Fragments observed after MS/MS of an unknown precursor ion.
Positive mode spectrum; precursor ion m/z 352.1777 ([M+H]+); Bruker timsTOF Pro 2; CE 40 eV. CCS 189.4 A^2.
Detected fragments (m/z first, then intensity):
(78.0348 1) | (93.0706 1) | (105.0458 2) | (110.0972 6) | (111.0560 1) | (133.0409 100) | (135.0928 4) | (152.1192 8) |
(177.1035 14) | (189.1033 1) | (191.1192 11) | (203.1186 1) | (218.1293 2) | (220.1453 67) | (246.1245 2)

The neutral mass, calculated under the [M+H]+ assumption, is 352.1777 - 1.0073 = 351.1704 Da.
Q: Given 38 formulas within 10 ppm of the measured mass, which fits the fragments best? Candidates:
C19H21N5O2 +2.6 ppm, 100%
C14H22ClN9 +5.0 ppm, 100%
C14H19F2N9 -7.8 ppm, 100%
C17H20F3N5 +9.5 ppm, 100%
Candidates C19H21N5O2 and C14H22ClN9 explain the spectrum equally; C19H21N5O2 is correct (+2.6 ppm, RDBE 12).
The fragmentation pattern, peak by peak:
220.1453 C12H18N3O+, loss of C7H4N2O
191.1192 C11H15N2O+, loss of C8H7N3O
177.1035 C10H13N2O+, loss of C9H9N3O
152.1192 C8H14N3+, loss of C11H8N2O2
133.0409 C7H5N2O+, loss of C12H17N3O
Formula C19H21N5O2 - structure Cc1[nH]c(C#N)cc1C(=O)N1CC2CCCC2(c2nnc(C3CC3)o2)C1.
